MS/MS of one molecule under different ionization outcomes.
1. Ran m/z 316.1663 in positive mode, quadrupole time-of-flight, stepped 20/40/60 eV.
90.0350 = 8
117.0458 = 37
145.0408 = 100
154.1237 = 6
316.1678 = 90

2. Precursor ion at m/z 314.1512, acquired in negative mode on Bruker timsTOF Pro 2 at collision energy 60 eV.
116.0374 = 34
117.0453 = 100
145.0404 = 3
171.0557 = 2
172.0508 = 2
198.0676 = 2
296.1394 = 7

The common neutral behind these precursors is 315.1590 from 316.1663 as [M+H]+; 315.1585 from 314.1512 as [M-H]-.
Q: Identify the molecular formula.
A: C17H21N3O3
Q: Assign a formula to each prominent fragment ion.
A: from the [M-H]- precursor, 296.1394 C17H18N3O2-, 145.0404 C8H5N2O-, 117.0453 C7H5N2-
Q: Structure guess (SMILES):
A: O=C(c1cc2cccnc2[nH]1)N1CC(O)CC2(CCOCC2)C1
